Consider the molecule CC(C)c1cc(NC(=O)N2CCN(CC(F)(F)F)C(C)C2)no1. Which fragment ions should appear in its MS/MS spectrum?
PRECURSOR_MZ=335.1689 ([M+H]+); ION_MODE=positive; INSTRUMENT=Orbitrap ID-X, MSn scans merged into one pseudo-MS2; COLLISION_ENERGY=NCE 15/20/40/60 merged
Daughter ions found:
1) 183.110[999] [C7H14F3N2+]
2) 153.066[350] [C7H9N2O2+]
3) 126.052[348] [C4H7F3N+]
4) 106.046[152] [C4H6F2N+]
5) 84.081[71] [C5H10N+]
6) 69.992[73]
7) 58.065[266] [C3H8N+]
8) 56.049[278] [C3H6N+]
